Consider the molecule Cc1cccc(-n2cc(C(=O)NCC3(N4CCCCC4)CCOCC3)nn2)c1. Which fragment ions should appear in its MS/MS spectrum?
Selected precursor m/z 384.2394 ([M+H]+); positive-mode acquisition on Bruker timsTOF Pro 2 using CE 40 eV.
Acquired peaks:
mass_to_charge: [86.0965, 158.0604, 132.0811, 97.0650, 154.0867, 118.0652, 160.0758, 271.1448, 130.0650, 117.0575, 136.0760, 131.0727, 203.0932]
I: [1000, 643, 441, 411, 153, 146, 117, 116, 106, 82, 77, 71, 66]
ion: ["C5H12N+", null, null, "C6H9O+", "C8H12NO2+", null, null, null, null, null, "C8H10NO+", null, "C10H11N4O+"]
